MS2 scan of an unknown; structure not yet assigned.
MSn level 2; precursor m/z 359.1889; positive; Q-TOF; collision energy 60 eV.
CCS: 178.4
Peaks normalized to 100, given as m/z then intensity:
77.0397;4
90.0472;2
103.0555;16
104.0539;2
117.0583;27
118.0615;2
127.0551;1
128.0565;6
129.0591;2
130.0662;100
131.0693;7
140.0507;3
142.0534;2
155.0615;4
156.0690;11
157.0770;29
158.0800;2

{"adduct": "[M+H]+", "neutral_mass": "358.1805", "formula": "C19H23FN4O2", "smiles": "O=C(C1CC(F)CN1Cc1ccnn1-c1ccccc1)N1CCOCC1"}
